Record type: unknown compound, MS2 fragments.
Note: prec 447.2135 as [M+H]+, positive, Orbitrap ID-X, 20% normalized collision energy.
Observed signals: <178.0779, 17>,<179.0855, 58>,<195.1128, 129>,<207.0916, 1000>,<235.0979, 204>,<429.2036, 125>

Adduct [M+H]+ -> M = 447.2135 - 1.0073 = 446.2062 Da
Mass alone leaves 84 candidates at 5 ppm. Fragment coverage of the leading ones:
C24H26N6O3 -0.9 ppm, 100%
C19H27ClN10O +1.0 ppm, 100%
C11H28ClF5N10O +1.3 ppm, 95%
C18H27N10O2P +1.4 ppm, 100%
Parsimony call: C24H26N6O3 (-0.9 ppm, RDBE 15) beats C19H27ClN10O, which covers the fragments equally but needs more heteroatom kinds.
With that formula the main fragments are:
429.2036 C24H25N6O2+, loss of water (H2O)
235.0979 C14H11N4+, loss of C10H16N2O3
207.0916 C14H11N2+, loss of C10H16N4O3
195.1128 C10H15N2O2+, loss of C14H12N4O
Annotation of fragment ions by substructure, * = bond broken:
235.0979 *Cc1ccc(-c2ccccc2-c2nn[nH]n2)cc1
Thus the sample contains Olmesartan (C24H26N6O3), drawn as CCCc1nc(C(C)(C)O)c(C(=O)O)n1Cc1ccc(-c2ccccc2-c2nn[nH]n2)cc1.
